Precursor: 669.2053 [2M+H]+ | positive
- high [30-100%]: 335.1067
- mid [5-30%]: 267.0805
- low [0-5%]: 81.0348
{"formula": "C16H18N2O4S", "precursor_ion": "C32H37N4O8S2+", "smiles": "CCN(Cc1ccoc1)S(=O)(=O)c1ccc2c(c1)C(=O)NCC2", "instrument": "Bruker timsTOF Pro 2", "collision_energy": "20 eV", "ccs": "241.5"}
